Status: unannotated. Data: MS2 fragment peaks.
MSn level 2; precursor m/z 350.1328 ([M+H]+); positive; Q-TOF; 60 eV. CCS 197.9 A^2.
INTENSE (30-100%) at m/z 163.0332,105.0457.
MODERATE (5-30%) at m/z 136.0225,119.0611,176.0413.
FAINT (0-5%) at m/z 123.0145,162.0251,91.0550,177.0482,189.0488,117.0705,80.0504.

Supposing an [M+H]+ ion, M works out to 350.1328 - 1.0073 = 349.1255 Da.
75 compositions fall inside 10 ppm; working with C20H19N3OS (+1.8 ppm; RDBE 13).
Sub-formulas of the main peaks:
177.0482 C9H9N2S+, loss of C11H11NO
176.0413 C9H8N2S+, loss of C11H12NO
163.0332 C8H7N2S+, loss of C12H13NO
162.0251 C8H6N2S+, loss of C12H14NO
91.0550 C7H7+, loss of C13H13N3OS; benzyl/tropylium
Matched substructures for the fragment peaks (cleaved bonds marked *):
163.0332 *c1cnc(-c2ccncc2)s1
162.0251 *c1cnc(-c2ccncc2)s1
91.0550 *C(*)c1ccccc1
The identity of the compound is c1(C2CCN(C(=O)c3cnc(-c4ccncc4)s3)CC2)ccccc1, formula C20H19N3OS.
